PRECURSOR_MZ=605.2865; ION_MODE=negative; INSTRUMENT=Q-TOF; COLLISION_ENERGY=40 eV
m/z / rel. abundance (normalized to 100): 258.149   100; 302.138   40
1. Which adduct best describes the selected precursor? [2M-H]-
2. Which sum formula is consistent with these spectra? C17H21NO4
3. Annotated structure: COc1cc(CNC(=O)C2CC3CCC2C3)ccc1C(=O)O
